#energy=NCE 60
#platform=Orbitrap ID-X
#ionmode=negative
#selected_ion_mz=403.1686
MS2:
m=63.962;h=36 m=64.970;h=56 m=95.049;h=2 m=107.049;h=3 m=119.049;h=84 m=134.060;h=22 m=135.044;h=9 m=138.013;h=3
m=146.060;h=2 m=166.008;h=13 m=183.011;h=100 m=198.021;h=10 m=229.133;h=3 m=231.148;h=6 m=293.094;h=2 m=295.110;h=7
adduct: [M-H]-
precursor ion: C21H27N2O4S-
fragments: 183.011 C8H7O3S-; 119.049 C8H7O-; 64.970 HO2S-
formula: C21H28N2O4S
groups: ketone, tertiary amine, sulfonamide, benzene ring, piperidine, furan
smiles: CC(=O)c1cccc(S(=O)(=O)NCC2CCN(Cc3cc(C)oc3C)CC2)c1
